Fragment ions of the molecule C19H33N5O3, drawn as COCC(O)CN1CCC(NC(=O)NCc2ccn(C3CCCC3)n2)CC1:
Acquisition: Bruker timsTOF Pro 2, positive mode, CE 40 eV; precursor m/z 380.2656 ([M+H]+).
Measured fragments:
98.097 (11), 139.087 (47), 149.108 (29), 165.102 (18), 172.134 (10), 183.113 (25), 197.129 (9), 215.139 (100)
